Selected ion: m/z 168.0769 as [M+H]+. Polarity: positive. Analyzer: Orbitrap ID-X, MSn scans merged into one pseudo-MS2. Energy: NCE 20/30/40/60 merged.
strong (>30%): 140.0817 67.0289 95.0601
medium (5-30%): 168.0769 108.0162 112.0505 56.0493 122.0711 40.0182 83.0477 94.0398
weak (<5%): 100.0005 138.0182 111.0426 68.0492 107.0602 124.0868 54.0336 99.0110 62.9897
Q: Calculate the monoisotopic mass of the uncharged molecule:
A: 167.0695
Q: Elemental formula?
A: C7H9N3O2
Q: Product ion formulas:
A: 140.0817 C6H10N3O+, 122.0711 C6H8N3+, 112.0505 C4H6N3O+, 111.0426 C4H5N3O+, 94.0398 C4H4N3+
Q: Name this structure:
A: 6-(ethylamino)pyrazine-2-carboxylic acid
Q: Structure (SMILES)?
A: O=C(O)c1cncc(NCC)n1
